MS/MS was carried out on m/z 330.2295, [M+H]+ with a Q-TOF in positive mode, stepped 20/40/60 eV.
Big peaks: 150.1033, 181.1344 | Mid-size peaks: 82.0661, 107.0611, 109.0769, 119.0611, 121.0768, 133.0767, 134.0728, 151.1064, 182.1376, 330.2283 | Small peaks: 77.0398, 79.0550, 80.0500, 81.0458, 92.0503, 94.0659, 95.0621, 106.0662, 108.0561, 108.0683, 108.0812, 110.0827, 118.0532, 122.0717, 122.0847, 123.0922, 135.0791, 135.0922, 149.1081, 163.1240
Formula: C18H27N5O
Smiles: CCn1cc(C2OCCCC2CNc2cn(C)nc2C2CC2)cn1
